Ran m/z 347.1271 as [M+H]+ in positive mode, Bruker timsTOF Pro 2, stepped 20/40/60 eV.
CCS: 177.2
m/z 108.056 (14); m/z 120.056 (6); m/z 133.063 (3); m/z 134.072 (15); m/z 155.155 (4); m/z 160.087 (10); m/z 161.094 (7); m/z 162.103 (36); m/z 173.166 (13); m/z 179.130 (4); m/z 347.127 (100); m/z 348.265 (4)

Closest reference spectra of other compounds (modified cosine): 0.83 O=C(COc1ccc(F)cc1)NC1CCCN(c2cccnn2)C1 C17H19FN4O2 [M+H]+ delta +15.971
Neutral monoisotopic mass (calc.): 346.1197
Formulas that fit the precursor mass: C17H19ClN4O2 (+0.5 ppm), C23H16F2O (+8.4 ppm), C14H23ClN4O2S (-9.2 ppm); 88 CHNOPSFCl formulas within 10 ppm
What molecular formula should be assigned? C17H19ClN4O2
Index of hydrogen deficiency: 10
What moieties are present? amide, benzene ring, piperidine, aryl chloride
Structure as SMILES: O=C(COc1ccccc1Cl)NC1CCCN(c2cccnn2)C1
